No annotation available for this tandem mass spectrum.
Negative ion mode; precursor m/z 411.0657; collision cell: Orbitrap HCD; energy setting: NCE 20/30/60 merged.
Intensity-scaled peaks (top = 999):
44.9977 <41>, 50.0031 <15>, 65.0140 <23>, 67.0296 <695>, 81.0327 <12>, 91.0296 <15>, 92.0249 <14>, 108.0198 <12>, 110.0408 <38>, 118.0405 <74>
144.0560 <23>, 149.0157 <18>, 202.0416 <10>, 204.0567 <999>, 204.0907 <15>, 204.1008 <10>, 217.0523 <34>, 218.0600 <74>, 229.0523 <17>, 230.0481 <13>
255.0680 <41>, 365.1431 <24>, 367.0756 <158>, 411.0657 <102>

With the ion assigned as [M-H]-, the free molecule has mass 411.0657 + 1.0073 = 412.0730.
Of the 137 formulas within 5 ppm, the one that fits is C20H14ClFN4O3 (-2.1 ppm, RDBE 15).
Fragment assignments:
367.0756 C19H13ClFN4O-, loss of carbon dioxide (CO2)
118.0405 C6H4N3-, loss of C14H9ClFNO3
110.0408 C6H5FN-, loss of C14H8ClN3O3
67.0296 C3H3N2-, loss of C17H10ClFN2O3
44.9977 CHO2-, loss of C19H12ClFN4O
Cleaved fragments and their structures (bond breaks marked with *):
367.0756 *C1=CC(c2ccc(Cl)cc2)n2ncc(C(=O)Nc3ccc(F)cc3)c2N1
110.0408 *Nc1ccc(F)cc1
These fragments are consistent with 7-(4-CHLOROPHENYL)-3-[(4-FLUOROPHENYL)CARBAMOYL]-4H,7H-PYRAZOLO[1,5-A]PYRIMIDINE-5-CARBOXYLIC ACID, C20H14ClFN4O3 (O=C(O)C1=CC(c2ccc(Cl)cc2)n2ncc(C(=O)Nc3ccc(F)cc3)c2N1).
